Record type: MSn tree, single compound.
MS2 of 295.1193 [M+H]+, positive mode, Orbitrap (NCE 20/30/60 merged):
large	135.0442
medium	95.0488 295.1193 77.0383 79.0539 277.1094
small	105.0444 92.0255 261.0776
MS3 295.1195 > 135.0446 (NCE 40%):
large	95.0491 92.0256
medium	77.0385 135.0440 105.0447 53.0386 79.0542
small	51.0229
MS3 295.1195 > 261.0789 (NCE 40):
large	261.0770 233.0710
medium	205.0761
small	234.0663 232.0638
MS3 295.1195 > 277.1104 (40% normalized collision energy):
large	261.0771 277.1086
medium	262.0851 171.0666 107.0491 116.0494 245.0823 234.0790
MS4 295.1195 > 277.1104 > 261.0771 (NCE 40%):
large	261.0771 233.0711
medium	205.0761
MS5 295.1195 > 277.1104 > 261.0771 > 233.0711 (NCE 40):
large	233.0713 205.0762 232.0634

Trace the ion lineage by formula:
C16H15N4O2+ -(C8H8N4)-> C8H7O2+
C16H15N4O2+ -(CH6O)-> C15H9N4O+
C16H15N4O2+ -(H2O)-> C16H13N4O+ -(CH4)-> C15H9N4O+ -(N2)-> C15H9N2O+
Formula: C16H14N4O2
Smiles: COc1ccccc1C(=O)Nc1cn[nH]c1-c1ccccn1
